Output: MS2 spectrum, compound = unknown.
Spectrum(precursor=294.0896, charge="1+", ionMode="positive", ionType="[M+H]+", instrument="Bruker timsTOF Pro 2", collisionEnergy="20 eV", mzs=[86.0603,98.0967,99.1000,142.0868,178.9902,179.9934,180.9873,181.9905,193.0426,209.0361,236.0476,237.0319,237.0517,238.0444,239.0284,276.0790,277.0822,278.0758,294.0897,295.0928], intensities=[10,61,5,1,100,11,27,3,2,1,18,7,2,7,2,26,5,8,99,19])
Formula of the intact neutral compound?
C15H16ClNO3
Which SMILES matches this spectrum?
CC1CN(C(=O)c2cc3cc(Cl)ccc3o2)CC(C)O1
